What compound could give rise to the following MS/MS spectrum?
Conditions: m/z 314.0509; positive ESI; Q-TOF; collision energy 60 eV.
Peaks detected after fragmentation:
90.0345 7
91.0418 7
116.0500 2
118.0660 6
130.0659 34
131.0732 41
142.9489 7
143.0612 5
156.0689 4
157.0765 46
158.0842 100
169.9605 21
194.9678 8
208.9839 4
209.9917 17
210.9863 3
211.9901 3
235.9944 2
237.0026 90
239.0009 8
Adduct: [M+H]+
Formula: C12H16BrN3O2
Smiles: NC(=O)C1CC(OC)CN1c1cc(C)c(Br)cn1
